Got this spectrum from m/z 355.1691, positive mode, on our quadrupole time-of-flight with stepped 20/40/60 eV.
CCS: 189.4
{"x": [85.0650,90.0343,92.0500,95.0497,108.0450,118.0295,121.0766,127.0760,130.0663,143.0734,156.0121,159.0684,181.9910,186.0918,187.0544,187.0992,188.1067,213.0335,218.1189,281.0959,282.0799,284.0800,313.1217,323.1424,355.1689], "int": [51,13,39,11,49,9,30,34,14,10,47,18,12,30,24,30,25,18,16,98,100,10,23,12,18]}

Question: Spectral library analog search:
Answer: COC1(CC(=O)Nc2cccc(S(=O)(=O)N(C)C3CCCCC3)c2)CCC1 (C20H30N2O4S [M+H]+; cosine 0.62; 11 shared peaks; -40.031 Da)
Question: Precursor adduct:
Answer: [M+H]+
Question: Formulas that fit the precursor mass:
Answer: C17H26N2O4S (+1.4 ppm), C18H22N6S (-2.4 ppm), C18H27FN2S2 (+5.2 ppm), C15H29ClFN2O2P (-5.9 ppm), C14H22N6O5 (-9.4 ppm); 60 CHNOPSFCl formulas within 10 ppm
Question: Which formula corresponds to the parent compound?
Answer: C17H26N2O4S
Question: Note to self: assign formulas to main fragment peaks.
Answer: 282.0799 C13H16NO4S+, 281.0959 C13H17N2O3S+, 156.0121 C6H6NO2S+, 108.0450 C6H6NO+, 85.0650 C5H9O+
Question: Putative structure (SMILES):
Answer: COC1(CC(=O)Nc2ccc(S(=O)(=O)N(C)C(C)C)cc2)CCC1
